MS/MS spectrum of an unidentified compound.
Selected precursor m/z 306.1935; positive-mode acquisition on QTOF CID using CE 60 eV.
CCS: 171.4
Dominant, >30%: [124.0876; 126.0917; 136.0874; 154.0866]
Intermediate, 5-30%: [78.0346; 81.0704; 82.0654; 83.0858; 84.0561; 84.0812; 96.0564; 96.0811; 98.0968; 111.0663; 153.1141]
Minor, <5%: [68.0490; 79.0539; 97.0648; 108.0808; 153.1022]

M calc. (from [M+H]+): 306.1935 - 1.0073 = 305.1862 Da
For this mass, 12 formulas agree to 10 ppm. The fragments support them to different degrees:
C12H24FN5O3 -0.3 ppm, 84%
C15H23N5O2 +3.4 ppm, 100%
C10H24ClN9 +6.2 ppm, 83%
C10H21F2N9 -8.4 ppm, 90%
The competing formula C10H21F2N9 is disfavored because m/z 154.0866, explained by C15H23N5O2 as C8H12NO2+, is not a subformula ion of it.
Formula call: C15H23N5O2 | +3.4 ppm | RDBE 7
The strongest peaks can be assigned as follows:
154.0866 C8H12NO2+, loss of C7H12N4
136.0874 C7H10N3+, loss of C8H14N2O2
126.0917 C7H12NO+, loss of C8H12N4O
124.0876 C6H10N3+, loss of C9H14N2O2
98.0968 C6H12N+, loss of C9H12N4O2
84.0561 C3H6N3+, loss of C12H18N2O2
81.0704 C6H9+, loss of C9H15N5O2
Cleavage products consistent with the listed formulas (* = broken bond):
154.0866 *C(=O)CC1CCCCNC1=O
136.0874 *Cc1nnc(C)n1C1CC1
126.0917 *CC1CCCCNC1=O
124.0876 *c1nnc(C)n1C1CC1
Taken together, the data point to Cc1nnc(CNC(=O)CC2CCCCNC2=O)n1C1CC1 (C15H23N5O2).
